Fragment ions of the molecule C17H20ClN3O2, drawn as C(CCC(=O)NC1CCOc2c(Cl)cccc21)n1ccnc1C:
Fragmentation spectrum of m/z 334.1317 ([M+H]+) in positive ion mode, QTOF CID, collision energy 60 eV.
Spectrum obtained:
S over 30%: 86.060 [C4H8NO+], 103.055 [C8H7+], 132.058, 139.032 [C8H8Cl+]
M 5 to 30%: 77.039 [C6H5+], 131.050 [C9H7O+], 167.027 [C9H8ClO+]
